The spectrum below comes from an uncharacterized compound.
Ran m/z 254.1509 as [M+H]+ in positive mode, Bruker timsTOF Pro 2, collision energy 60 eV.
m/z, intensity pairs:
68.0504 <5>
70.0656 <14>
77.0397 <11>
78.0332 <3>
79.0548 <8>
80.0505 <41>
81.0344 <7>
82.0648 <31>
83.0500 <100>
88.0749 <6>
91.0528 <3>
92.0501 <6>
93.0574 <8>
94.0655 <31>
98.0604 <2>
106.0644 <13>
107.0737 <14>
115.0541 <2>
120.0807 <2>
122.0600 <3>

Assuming [M+H]+, what neutral mass results? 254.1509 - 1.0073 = 253.1436 Da.
Tolerance 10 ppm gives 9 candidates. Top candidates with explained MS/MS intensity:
C12H19N3O3 +3.9 ppm, 98%
C10H21F2N3S +4.7 ppm, 16%
C10H16FN7 -5.9 ppm, 64%
C12H19F4N -6.9 ppm, 16%
C12H19N3O3 explains m/z 83.0500 as C5H7O+, a fragment for which C10H16FN7 has no subformula.
Fragment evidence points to C12H19N3O3; deviation +3.9 ppm, 5 rings plus double bonds.
Main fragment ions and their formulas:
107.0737 C7H9N+, loss of C5H11N2O3
106.0644 C7H8N+, loss of C5H12N2O3
94.0655 C6H8N+, loss of C6H12N2O3
83.0500 C5H7O+, loss of C7H13N3O2
82.0648 C5H8N+, loss of C7H12N2O3
80.0505 C5H6N+, loss of C7H14N2O3
70.0656 C4H8N+, loss of C8H12N2O3
Give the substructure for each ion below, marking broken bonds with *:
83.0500 *CC1(*)CCOC1
It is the C12H19N3O3 compound drawn as CC1CN(C(=O)NCCC#N)CC2(CCOC2)O1.
Can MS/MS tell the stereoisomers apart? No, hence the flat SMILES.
